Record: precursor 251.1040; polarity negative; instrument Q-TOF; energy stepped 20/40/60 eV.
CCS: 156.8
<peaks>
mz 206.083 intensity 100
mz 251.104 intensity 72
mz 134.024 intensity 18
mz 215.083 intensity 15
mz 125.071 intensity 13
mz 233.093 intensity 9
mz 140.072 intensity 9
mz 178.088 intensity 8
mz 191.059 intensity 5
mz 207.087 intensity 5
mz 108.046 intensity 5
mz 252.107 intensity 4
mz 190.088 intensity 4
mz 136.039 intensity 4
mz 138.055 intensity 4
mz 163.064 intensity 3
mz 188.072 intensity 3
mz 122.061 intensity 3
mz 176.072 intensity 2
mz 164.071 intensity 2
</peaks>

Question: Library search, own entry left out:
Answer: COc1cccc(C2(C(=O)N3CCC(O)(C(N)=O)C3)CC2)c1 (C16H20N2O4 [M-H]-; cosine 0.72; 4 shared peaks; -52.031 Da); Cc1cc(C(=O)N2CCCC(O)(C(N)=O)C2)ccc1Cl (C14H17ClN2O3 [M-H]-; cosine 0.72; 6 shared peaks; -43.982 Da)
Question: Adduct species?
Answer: [M-H]-
Question: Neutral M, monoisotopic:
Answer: 252.1110
Question: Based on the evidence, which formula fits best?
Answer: C12H16N2O4
Question: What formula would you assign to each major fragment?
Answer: 215.083 C12H11N2O2-; 206.083 C11H12NO3-; 134.024 C7H4NO2-
Question: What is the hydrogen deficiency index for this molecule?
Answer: 6
Question: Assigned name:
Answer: 3-hydroxy-1-(2-methylfuran-3-carbonyl)piperidine-3-carboxamide
Question: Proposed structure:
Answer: o1ccc(C(=O)N2CCCC(O)(C(N)=O)C2)c1C
